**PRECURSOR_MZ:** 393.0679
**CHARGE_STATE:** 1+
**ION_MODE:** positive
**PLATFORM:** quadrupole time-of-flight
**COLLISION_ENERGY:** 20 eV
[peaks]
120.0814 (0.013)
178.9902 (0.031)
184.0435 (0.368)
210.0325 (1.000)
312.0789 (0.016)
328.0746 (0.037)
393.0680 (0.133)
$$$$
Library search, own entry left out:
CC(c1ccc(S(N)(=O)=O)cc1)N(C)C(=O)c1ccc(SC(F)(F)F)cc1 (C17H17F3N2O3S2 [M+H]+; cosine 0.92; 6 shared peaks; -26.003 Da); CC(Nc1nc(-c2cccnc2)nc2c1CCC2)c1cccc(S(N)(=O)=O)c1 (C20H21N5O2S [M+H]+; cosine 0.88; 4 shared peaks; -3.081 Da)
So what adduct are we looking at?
[M+H]+
Neutral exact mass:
392.0598
Possible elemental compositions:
C18H17ClN2O4S (+2.2 ppm), C24H9FN2O3 (+2.3 ppm), C13H17FN4O5S2 (-4.6 ppm); 219 CHNOPSFCl formulas within 10 ppm
State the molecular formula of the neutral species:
C18H17ClN2O4S
Predicted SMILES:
CC(c1ccc(S(N)(=O)=O)cc1)N(C)C(=O)c1cc2cc(Cl)ccc2o1
Which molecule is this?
5-chloro-N-methyl-N-[1-(4-sulfamoylphenyl)ethyl]-1-benzofuran-2-carboxamide
